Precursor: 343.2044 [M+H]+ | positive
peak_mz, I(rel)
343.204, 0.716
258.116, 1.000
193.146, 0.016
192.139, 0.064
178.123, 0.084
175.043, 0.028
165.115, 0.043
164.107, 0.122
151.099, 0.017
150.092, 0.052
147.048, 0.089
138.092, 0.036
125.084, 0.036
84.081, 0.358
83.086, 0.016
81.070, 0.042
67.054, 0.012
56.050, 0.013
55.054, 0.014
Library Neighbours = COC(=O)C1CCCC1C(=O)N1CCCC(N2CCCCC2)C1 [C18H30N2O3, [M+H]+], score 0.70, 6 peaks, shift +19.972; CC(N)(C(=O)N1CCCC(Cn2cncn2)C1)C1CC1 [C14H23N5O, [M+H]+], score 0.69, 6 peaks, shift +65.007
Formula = C17H30N2O3S
Fragments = 258.116 C12H20NO3S+; 192.139 C12H18NO+; 178.123 C11H16NO+; 165.115 C10H15NO+; 164.107 C10H14NO+; 150.092 C9H12NO+; 147.048 C6H11O2S+; 84.081 C5H10N+
Smiles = C1C(CC(=O)N2CCCC2CN2CCCCC2)CCCS1(=O)=O
Instrument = Orbitrap ID-X
Collision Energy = stepped or merged NCE 20/45/60
